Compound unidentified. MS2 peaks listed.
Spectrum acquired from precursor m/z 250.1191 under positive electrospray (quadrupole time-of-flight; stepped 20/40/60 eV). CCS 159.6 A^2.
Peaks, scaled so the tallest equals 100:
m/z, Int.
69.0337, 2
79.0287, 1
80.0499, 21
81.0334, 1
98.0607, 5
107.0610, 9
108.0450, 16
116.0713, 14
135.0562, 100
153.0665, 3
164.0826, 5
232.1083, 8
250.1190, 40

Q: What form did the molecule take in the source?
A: [M+H]+
Q: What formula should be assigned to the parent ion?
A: C12H16N3O3+
Q: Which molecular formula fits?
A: C12H15N3O3
Q: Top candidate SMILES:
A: n1cncc(C(=O)NCC2(C(=O)O)CC2)c1CC
Q: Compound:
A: 1-{[(4-ethylpyrimidin-5-yl)formamido]methyl}cyclopropane-1-carboxylic acid
